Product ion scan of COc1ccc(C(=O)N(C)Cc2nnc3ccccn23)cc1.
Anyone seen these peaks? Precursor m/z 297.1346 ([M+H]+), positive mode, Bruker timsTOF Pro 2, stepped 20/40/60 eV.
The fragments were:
77.039; 19.9 | 92.026; 9.1 | 107.049; 12.3 | 120.056; 2.1 | 132.056; 4.2 | 135.044; 100.0 | 297.135; 62.3
